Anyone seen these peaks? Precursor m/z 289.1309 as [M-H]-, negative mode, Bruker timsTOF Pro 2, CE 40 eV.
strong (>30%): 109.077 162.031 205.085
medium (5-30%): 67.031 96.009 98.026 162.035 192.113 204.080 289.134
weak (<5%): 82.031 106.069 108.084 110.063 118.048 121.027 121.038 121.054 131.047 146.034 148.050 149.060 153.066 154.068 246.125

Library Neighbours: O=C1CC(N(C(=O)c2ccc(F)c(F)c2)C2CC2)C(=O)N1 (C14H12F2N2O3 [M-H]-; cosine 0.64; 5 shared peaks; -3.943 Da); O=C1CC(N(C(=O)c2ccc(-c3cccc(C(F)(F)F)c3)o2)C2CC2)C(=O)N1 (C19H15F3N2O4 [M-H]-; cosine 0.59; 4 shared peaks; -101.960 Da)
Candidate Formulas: C14H18N4O3 (+1.0 ppm), C8H19N8O2P (+4.5 ppm), C9H18F4N4O2 (+5.5 ppm), C13H22O7 (+5.6 ppm), C8H20F2N4O5 (-6.9 ppm); 18 CHNOPSFCl formulas within 10 ppm
Formula: C14H18N4O3
Fragments: 204.080 C10H10N3O2-, 109.077 C6H9N2-, 98.026 C4H4NO2-, 96.009 C4H2NO2-, 67.031 C3H3N2-
Smiles: CCCn1cc(C(=O)N(C2CC2)C2CC(=O)NC2=O)cn1
